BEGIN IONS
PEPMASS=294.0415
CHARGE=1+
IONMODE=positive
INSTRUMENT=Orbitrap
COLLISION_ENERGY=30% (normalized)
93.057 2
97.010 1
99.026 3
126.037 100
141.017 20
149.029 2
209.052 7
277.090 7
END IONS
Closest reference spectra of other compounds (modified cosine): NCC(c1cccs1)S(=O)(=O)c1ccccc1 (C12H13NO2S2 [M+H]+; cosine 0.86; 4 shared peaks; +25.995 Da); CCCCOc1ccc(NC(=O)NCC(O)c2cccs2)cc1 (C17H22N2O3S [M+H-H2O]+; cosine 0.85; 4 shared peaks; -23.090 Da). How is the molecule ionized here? [M+H-H2O]+. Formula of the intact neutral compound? C14H14FNO2S2. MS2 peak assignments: 141.017 C7H6FS+, 126.037 C6H8NS+. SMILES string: O=C(CSc1ccc(F)cc1)NCC(O)c1ccsc1.
